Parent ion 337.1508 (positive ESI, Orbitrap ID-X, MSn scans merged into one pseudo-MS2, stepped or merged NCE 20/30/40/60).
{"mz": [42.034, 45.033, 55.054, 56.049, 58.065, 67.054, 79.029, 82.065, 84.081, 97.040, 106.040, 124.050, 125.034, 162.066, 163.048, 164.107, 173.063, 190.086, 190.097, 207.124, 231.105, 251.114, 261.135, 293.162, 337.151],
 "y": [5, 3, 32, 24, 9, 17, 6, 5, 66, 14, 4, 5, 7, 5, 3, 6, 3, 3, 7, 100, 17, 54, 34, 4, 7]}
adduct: [M+H]+
candidate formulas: C14H26FN2O2PS (-0.4 ppm), C15H20N4O5 (+0.5 ppm), C12H21FN4O6 (-2.9 ppm), C16H27ClFO2P (+4.2 ppm), C18H19F3N2O (-4.2 ppm); 26 CHNOPSFCl formulas within 5 ppm
formula: C15H20N4O5
precursor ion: C15H21N4O5+
smiles: COCCC(=O)N1CCC(NC(=O)c2cnc(C(=O)O)cn2)CC1
